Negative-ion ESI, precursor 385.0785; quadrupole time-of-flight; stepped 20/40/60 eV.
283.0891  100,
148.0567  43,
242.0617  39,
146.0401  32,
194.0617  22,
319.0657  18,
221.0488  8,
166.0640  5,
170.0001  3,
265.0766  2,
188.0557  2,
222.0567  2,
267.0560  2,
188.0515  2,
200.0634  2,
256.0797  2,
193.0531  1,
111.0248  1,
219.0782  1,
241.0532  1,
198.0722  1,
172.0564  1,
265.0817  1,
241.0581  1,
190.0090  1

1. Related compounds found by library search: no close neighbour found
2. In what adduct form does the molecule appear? [M+HCOO]-
3. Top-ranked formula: C16H15ClF2N2O2
4. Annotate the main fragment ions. 319.0657 C16H13ClFN2O2-; 283.0891 C16H12FN2O2-; 170.0001 C7H5ClNO2-; 148.0567 C9H7FN-; 146.0401 C9H5FN-
5. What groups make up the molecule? amide, benzene ring, aryl fluoride, aryl chloride
6. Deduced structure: Cc1noc(Cl)c1CCC(=O)NC1CC1c1c(F)cccc1F
